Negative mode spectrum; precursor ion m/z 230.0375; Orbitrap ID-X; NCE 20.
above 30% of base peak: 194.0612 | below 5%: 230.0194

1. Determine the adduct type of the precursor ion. [M+Cl]-
2. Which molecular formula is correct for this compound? C13H9NO
3. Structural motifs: benzene ring, pyridine
4. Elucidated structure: O=c1c2ccccc2[nH]c2ccccc12
5. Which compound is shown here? acridone
